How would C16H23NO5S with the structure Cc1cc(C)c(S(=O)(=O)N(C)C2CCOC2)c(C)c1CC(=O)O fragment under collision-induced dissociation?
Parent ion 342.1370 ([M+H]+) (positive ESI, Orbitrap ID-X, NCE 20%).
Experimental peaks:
71.0489, int 6 | 84.0805, int 78 | 100.0755, int 11 | 133.1010, int 12 | 135.0803, int 7 | 149.0959, int 22 | 159.0803, int 8 | 177.0909, int 100 | 195.1015, int 13 | 241.0530, int 3 | 277.0745, int 2 | 314.1059, int 9 | 342.1373, int 8
